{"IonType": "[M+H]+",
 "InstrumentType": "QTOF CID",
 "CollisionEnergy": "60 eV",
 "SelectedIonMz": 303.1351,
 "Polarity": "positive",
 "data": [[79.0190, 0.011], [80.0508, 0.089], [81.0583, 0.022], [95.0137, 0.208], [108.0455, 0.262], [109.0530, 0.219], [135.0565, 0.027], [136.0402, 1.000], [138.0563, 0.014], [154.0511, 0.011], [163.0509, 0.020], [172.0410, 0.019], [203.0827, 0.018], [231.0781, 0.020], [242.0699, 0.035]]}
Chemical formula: C16H18N2O4. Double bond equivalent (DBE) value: 9. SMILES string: CCOc1ccc(OC)cc1NC(=O)c1ccc(=O)n(C)c1.
